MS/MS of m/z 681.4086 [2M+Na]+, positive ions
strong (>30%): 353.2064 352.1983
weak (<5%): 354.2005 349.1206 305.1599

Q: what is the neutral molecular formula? C19H27N3O2
Which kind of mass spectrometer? Bruker timsTOF Pro 2
Energy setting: 40 eV
Collision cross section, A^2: 251.9
